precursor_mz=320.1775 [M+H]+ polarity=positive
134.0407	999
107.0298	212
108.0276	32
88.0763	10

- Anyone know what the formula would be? C17H22FN3O2
- Main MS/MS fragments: 134.0407 C8H5FN+, 107.0298 C7H4F+
- Translate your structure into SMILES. CC(C)C(NCc1cc(C#N)ccc1F)C(=O)N1CCOCC1
- Which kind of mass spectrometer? Bruker timsTOF Pro 2
- Energy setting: 60 eV
- CCS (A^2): 178.1
